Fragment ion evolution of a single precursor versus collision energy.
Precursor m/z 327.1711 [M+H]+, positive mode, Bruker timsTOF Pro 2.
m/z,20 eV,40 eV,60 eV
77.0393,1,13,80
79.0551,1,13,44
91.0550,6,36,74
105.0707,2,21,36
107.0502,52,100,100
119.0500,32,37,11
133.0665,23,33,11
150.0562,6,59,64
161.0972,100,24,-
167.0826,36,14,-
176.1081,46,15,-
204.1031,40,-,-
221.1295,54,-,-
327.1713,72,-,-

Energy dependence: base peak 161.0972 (C11H13O+) at low CE -> 107.0502 (C7H7O+) at high CE.
1. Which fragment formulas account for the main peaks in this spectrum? 204.1031 C12H14NO2+; 176.1081 C11H14NO+; 167.0826 C8H11N2O2+; 161.0972 C11H13O+; 150.0562 C8H8NO2+; 133.0665 C9H9O+; 119.0500 C8H7O+; 107.0502 C7H7O+
2. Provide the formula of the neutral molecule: C19H22N2O3
3. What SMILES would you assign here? C1CCc2c(C(=O)NCc3ccccc3OCC3CC3)noc2C1
4. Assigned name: N-{[2-(cyclopropylmethoxy)phenyl]methyl}-4,5,6,7-tetrahydro-1,2-benzoxazole-3-carboxamide
